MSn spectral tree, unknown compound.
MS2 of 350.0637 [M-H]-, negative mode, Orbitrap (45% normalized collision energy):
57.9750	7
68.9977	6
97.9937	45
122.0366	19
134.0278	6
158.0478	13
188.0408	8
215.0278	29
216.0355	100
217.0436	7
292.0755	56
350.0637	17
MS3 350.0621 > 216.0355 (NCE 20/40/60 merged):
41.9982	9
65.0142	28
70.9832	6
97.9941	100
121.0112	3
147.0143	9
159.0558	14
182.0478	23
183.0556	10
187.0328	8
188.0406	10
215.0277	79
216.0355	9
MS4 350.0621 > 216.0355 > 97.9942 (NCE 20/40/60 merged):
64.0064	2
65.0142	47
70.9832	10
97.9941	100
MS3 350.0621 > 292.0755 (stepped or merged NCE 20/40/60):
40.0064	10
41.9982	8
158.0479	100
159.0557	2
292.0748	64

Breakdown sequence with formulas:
C15H16N3O3S2- -(C4H8NO2S)-> C11H8N2OS- -(C8H6O)-> C3H2N2S-
C15H16N3O3S2- -(C2H2S)-> C13H14N3O3S-
1. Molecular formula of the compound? C15H17N3O3S2
2. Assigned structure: Cc1ccc(C(=O)Nc2nccs2)cc1S(=O)(=O)N1CCCC1
